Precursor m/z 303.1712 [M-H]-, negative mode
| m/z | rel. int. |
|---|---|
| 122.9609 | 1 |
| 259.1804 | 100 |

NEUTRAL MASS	304.1787
FORMULA	C17H24N2O3
PRECURSOR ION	C17H23N2O3-
FRAGMENTS	259.1804 C16H23N2O-
RDBE	7
GROUPS	carboxylic acid, amide, tertiary amine, benzene ring, piperidine
SMILES	CNC(=O)CC1CCN(C(C(=O)O)c2ccccc2C)CC1
INSTRUMENT	Bruker timsTOF Pro 2
COLLISION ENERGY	20 eV
CCS	192.7
